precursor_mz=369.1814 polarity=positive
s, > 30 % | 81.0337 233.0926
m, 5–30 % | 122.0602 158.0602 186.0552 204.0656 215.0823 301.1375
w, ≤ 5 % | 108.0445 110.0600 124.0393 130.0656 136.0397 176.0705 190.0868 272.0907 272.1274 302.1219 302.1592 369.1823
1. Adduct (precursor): [M+H]+
2. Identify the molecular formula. C21H24N2O4
3. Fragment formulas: 233.0926 C12H13N2O3+, 215.0823 C12H11N2O2+, 204.0656 C11H10NO3+, 186.0552 C11H8NO2+, 158.0602 C10H8NO+, 122.0602 C7H8NO+, 110.0600 C6H8NO+, 81.0337 C5H5O+
4. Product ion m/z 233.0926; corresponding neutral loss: C9H12O
5. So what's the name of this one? N-[2-(cyclopentyloxy)phenyl]-1-[(furan-2-yl)methyl]-5-oxopyrrolidine-3-carboxamide
6. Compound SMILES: O=C(Nc1ccccc1OC1CCCC1)C1CC(=O)N(Cc2ccco2)C1
7. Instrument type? Bruker timsTOF Pro 2
8. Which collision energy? 20/40/60 eV combined
9. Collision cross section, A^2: 195.2
